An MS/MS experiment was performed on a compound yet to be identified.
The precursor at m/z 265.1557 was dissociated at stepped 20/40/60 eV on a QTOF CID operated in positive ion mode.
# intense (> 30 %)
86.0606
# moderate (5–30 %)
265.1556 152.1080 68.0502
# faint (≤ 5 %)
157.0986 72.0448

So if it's [M+H]+, the molecule itself is 265.1557 - 1.0073 = 264.1484 Da.
Within 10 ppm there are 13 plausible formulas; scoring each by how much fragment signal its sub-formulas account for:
C11H21FN2O4 -0.4 ppm, 100%
C7H20N8OS +1.3 ppm, 100%
C14H20N2O3 +3.9 ppm, 100%
Tied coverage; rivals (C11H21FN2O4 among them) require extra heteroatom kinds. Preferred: C14H20N2O3, +3.9 ppm, RDBE 6.
Peak-by-peak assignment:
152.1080 C9H14NO+, loss of C5H7NO2
86.0606 C4H8NO+, loss of C10H13NO2
68.0502 C4H6N+, loss of C10H15NO3
The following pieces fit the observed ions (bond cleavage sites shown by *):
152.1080 *NCCOc1cccc(C)c1
86.0606 *C1CC(O)CN1
68.0502 *C1CNC(*)C1
Annotation: Cc1cccc(OCCNC(=O)C2CC(O)CN2)c1, C14H20N2O3
